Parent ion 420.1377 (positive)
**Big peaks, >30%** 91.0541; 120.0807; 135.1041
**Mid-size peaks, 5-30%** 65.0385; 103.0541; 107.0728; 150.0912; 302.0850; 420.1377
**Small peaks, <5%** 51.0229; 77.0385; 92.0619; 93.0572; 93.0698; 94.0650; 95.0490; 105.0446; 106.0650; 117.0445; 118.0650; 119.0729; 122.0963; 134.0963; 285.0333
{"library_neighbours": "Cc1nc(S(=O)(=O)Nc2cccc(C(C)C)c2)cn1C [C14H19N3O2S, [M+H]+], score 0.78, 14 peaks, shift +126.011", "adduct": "[M+H]+", "candidate_formulas": "C23H21N3O3S (+0.1 ppm), C10H23ClF5N7OS (+2.6 ppm), C14H30ClN3O5S2 (-2.7 ppm), C24H22NO4P (+4.2 ppm), C16H25ClF3NO6 (-4.4 ppm); 93 CHNOPSFCl formulas within 5 ppm", "formula": "C23H21N3O3S", "fragments": "135.1041 C9H13N+; 120.0807 C8H10N+; 107.0728 C7H9N+; 106.0650 C7H8N+; 103.0541 C8H7+; 93.0698 C7H9+; 91.0541 C7H7+; 77.0385 C6H5+", "name": "N-(2-ETHYLPHENYL)-N-METHYL-2-(3-PHENYL-1,2,4-OXADIAZOL-5-YL)BENZENE-1-SULFONAMIDE", "smiles": "S(=O)(=O)(c1ccccc1-c1nc(-c2ccccc2)no1)N(C)c1ccccc1CC", "instrument": "Orbitrap ID-X, MSn scans merged into one pseudo-MS2", "collision_energy": "NCE 20/30/40/60 merged"}
